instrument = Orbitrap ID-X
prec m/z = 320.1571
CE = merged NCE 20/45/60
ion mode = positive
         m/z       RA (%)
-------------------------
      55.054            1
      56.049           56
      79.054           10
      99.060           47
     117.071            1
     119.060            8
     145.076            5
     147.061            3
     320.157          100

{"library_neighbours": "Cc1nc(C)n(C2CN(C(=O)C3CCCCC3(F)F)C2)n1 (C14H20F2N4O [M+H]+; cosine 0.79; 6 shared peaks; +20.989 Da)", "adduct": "[M+H]+", "neutral_mass": "319.1496", "candidate_formulas": "C17H19F2N3O (+0.6 ppm), C7H17F4N9O (+1.9 ppm), C11H21N5O6 (+2.0 ppm), C9H23F2N5O3S (+2.7 ppm); 14 CHNOPSFCl formulas within 5 ppm", "formula": "C17H19F2N3O", "groups": "amide, benzene ring, imidazole", "smiles": "O=C(C1CCC(F)(F)CC1)N1CC(n2cnc3ccccc32)C1"}
